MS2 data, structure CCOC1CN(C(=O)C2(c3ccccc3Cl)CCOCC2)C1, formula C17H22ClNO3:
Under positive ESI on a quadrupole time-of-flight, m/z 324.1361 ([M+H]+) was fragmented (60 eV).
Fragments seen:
103.0551		20 C8H7+
115.0553		27 C9H7+
116.0623		20 C9H8+
125.0161		100 C7H6Cl+
128.0631		9 C10H8+
129.0707		24 C10H9+
130.0786		28 C10H10+
139.0320		10 C8H8Cl+
141.0708		18 C11H9+
142.0786		22 C11H10+
151.0321		8 C9H8Cl+
CCS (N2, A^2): 168.5
